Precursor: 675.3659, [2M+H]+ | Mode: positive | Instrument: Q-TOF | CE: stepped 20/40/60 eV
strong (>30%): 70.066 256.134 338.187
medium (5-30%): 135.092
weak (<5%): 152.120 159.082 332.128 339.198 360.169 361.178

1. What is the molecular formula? C20H23N3O2
2. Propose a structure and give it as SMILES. Cc1cc2occ(CC(=O)N3CCCC3c3cnn(C)c3)c2cc1C
